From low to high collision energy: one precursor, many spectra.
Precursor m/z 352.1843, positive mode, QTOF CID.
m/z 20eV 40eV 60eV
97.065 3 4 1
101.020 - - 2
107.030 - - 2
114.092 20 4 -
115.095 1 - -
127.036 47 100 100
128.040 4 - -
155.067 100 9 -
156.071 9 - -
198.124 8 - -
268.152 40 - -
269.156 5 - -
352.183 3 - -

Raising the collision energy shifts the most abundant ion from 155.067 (C9H9F2+) to 127.036 (C7H5F2+).
Q: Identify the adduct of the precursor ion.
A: [M+H]+
Q: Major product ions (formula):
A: 268.152 C15H20F2NO+; 155.067 C9H9F2+; 127.036 C7H5F2+; 114.092 C6H12NO+
Q: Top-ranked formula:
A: C18H23F2N3O2
Q: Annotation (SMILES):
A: CCC(NC(c1nc(C)no1)C1CCOCC1)c1ccc(F)cc1F
